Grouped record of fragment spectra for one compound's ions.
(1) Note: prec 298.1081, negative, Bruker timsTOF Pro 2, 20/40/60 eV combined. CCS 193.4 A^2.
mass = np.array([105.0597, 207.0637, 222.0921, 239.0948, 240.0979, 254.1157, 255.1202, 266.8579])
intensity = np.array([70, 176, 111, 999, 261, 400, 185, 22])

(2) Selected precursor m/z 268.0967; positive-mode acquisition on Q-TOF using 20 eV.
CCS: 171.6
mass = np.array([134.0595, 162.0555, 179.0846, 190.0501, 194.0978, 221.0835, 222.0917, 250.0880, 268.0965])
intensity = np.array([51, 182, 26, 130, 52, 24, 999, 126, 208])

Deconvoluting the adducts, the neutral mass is 299.1154 from 298.1081 as [M-H]-; 299.1156 from 268.0967 as [M+H-CH3OH]+.
Q: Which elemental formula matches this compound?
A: C17H17NO4
Q: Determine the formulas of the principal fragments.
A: from the [M+H-CH3OH]+ precursor, 250.0880 C16H12NO2+; 222.0917 C15H12NO+; 194.0978 C14H12N+; 190.0501 C10H8NO3+; 162.0555 C9H8NO2+
Q: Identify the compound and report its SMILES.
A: COC(C(=O)Nc1cccc(CC(=O)O)c1)c1ccccc1
